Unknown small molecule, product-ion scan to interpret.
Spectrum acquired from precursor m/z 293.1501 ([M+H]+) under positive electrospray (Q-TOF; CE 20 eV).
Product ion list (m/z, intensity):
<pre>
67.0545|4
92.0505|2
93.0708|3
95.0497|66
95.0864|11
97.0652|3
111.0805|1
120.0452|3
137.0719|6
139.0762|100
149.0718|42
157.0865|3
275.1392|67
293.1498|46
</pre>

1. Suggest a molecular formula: C15H20N2O4
2. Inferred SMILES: N(CC(C(=O)O)C1CCOCC1)C(=O)c1cccc(C)n1
